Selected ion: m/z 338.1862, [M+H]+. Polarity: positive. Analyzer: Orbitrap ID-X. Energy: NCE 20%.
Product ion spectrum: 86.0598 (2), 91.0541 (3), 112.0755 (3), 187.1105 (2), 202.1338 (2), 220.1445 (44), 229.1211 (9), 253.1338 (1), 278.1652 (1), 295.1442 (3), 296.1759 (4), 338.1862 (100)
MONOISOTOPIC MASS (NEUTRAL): 337.1790
What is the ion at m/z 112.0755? C6H10NO+
Any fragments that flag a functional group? 91.0541 = benzyl/tropylium
What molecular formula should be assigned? C20H23N3O2
Proposed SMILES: CC(=O)N1CCN(c2ccccc2NC(=O)Cc2ccccc2)CC1
